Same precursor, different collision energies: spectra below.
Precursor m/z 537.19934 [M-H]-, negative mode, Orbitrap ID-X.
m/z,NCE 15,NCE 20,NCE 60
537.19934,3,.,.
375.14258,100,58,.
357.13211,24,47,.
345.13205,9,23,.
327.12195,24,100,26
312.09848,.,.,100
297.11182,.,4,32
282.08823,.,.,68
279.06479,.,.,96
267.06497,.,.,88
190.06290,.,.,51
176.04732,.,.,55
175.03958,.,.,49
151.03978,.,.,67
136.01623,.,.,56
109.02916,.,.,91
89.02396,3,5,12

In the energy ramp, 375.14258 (C20H23O7-) starts as the base peak and 312.09848 (C18H16O5-) ends as it.
1. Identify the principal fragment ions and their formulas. 375.14258 C20H23O7-; 357.13211 C20H21O6-; 345.13205 C19H21O6-; 327.12195 C19H19O5-; 312.09848 C18H16O5-; 297.11182 C18H17O4-; 282.08823 C17H14O4-; 190.06290 C11H10O3-
2. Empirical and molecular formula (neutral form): C26H34O12
3. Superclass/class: Lignans, neolignans and related compounds > Lignan glycosides
4. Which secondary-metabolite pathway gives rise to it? Shikimates and Phenylpropanoids; Lignans
5. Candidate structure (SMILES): c1(C2OCC(C(O)c3ccc(O)c(OC)c3)C2CO)ccc(OC2OC(CO)C(O)C(O)C2O)c(OC)c1
6. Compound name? challenge-125
